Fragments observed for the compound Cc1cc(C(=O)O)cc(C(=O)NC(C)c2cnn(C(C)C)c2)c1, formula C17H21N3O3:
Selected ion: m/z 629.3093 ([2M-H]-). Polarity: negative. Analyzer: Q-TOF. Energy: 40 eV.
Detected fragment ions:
93.047 0.034 C5H5N2-, 134.062 0.034 C8H8NO-, 228.115 0.028 C13H14N3O-, 270.162 0.116 C16H20N3O-, 314.151 1.000 C17H20N3O3-
